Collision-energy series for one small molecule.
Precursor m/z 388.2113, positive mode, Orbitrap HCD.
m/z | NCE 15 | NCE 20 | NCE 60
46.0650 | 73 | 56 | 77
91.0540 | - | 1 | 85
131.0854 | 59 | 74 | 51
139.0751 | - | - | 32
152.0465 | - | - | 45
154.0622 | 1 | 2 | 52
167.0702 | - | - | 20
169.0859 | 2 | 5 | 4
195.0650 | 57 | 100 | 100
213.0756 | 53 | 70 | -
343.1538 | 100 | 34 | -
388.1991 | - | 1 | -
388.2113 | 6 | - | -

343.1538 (C20H23O5+) rules the low-energy spectrum, and 195.0650 (C10H11O4+) rules the high-energy one.
By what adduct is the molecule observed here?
[M+H]+
Annotate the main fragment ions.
343.1538 C20H23O5+; 213.0756 C10H13O5+; 195.0650 C10H11O4+; 167.0702 C9H11O3+; 154.0622 C8H10O3+; 152.0465 C8H8O3+; 139.0751 C8H11O2+; 131.0854 C10H11+
Elemental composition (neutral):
C22H29NO5
Best-matching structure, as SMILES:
O(C)c1cc(C(=O)OCC(CC)(c2ccccc2)N(C)C)cc(OC)c1OC
